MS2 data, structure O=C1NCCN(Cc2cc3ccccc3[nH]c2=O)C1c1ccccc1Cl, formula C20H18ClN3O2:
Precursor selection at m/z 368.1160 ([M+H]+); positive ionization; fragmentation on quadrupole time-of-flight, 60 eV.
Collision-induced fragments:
77.0397 <4> C6H5+ | 103.0549 <14> | 115.0548 <11> | 128.0504 <11> C9H6N+ | 130.0658 <100> C9H8N+ | 132.0450 <2> C8H6NO+ | 147.0924 <15> C9H11N2+ | 156.0448 <3> C10H6NO+ | 158.0607 <40> C10H8NO+ | 175.0871 <10> C10H11N2O+
CCS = 180.9
